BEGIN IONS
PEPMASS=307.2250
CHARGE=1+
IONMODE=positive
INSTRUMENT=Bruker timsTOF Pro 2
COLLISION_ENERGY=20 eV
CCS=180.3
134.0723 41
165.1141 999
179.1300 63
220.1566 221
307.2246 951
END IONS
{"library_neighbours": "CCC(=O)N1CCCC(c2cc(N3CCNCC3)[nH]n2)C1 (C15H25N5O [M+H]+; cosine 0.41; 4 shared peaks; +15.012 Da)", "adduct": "[M+H]+", "formula": "C15H26N6O", "precursor_ion": "C15H27N6O+", "groups": "amide, tertiary amine, piperazine", "smiles": "CC(C)NC(=O)CN1CCN(c2nccnc2N(C)C)CC1", "name": "2-{4-[3-(dimethylamino)pyrazin-2-yl]piperazin-1-yl}-N-(propan-2-yl)acetamide"}
